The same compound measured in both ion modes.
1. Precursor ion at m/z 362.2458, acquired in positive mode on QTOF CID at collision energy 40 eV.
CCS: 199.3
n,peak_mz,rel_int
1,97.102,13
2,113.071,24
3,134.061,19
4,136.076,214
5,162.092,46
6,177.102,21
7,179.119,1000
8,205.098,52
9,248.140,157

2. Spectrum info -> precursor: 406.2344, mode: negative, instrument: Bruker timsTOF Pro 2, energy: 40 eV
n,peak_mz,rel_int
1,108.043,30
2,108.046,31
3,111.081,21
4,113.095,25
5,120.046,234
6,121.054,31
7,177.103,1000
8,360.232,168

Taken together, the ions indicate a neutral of 361.2385 from 362.2458 as [M+H]+, 361.2362 from 406.2344 as [M+HCOO]-.
Question: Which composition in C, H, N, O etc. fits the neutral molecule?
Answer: C20H31N3O3
Question: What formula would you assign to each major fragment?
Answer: from the [M+HCOO]- precursor, 360.232 C20H30N3O3-, 177.103 C10H13N2O-, 121.054 C7H7NO-, 120.046 C7H6NO-, 108.046 C6H6NO-
Question: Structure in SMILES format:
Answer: C(=O)(NCCOC1CCCCC1C)N1CCN(c2cccc(O)c2)CC1
